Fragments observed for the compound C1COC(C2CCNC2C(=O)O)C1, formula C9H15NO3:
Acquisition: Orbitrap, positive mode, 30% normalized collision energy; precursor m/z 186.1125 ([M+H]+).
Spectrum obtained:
# m/z	INTENSITY	Ion
70.065	813	C4H8N+
71.049	666	C4H7O+
95.085	36	C7H11+
140.107	1000	C8H14NO+
158.118	25	C8H16NO2+
186.112	147	C9H16NO3+
